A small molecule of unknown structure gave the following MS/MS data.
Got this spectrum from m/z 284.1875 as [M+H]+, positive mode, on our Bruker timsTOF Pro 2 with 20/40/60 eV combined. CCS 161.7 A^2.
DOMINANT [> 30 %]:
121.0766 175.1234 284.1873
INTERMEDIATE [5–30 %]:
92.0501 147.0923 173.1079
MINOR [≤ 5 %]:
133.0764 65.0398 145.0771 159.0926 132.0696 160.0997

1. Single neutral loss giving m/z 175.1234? C5H7N3
2. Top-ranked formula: C16H21N5
3. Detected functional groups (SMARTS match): aniline nitrogen; pyridine; piperidine
4. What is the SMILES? Cc1cccc(N2CCC(N(C)c3cccnn3)CC2)n1
